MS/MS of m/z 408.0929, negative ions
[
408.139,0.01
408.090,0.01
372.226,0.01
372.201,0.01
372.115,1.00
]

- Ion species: [M+Cl]-
- Exact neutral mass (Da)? 373.1238
- Based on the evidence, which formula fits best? C19H17F2N3O3
- Determine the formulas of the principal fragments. 372.115 C19H16F2N3O3-
- Elucidated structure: C#CCNC(=O)C(=O)c1c(C)c(C(=O)Nc2ccc(F)c(F)c2)n(C)c1C
- What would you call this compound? GLP-26
- Which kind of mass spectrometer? Orbitrap ID-X
- CE: NCE 15
